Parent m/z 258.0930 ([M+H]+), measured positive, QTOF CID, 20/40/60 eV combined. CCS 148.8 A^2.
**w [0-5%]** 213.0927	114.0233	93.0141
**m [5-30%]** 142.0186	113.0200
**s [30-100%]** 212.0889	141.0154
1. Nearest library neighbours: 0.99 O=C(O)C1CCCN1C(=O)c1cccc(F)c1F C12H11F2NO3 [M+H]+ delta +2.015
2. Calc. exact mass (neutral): 257.0863
3. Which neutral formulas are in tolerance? C15H12FNO2 (+2.0 ppm), C12H13F2NO3 (-2.4 ppm), C18H11NO (+6.5 ppm), C15H15NOS (-6.7 ppm), C7H17ClFN5S (-7.8 ppm); 20 CHNOPSFCl formulas within 10 ppm
4. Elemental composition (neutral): C12H13F2NO3
5. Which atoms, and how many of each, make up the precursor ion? C12H14F2NO3+
6. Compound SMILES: CC(C)C(NC(=O)c1c(F)cccc1F)C(=O)O
